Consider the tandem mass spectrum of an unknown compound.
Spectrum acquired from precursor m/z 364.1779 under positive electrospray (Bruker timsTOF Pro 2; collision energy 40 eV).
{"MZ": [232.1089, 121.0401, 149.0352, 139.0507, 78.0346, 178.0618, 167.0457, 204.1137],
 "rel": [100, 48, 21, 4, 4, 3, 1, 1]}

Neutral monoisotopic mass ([M+H]+): 364.1779 - 1.0073 = 363.1706 Da
Mass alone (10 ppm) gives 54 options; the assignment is C20H21N5O2, error +3.0 ppm, RDBE 13.
Annotated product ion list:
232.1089 C12H14N3O2+, loss of C8H8N2
149.0352 C7H5N2O2+, loss of C13H17N3
121.0401 C6H5N2O+, loss of C14H17N3O
78.0346 C5H4N+, loss of C15H18N4O2
This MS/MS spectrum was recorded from Cc1nc2ccccc2n1CC1CCCN1C(=O)c1ccc(C(N)=O)cn1, which has the formula C20H21N5O2.
